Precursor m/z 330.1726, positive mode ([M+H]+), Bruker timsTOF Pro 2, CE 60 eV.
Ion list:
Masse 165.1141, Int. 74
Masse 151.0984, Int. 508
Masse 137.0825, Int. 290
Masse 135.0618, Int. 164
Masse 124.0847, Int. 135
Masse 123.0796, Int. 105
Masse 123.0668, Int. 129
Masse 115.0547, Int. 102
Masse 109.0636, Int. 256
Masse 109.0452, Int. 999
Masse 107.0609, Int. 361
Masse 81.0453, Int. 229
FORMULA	C17H20FN5O
SMILES	CNc1cc(N2CCN(C(=O)Cc3ccccc3F)CC2)ncn1
NAME	2-(2-fluorophenyl)-1-{4-[6-(methylamino)pyrimidin-4-yl]piperazin-1-yl}ethan-1-one
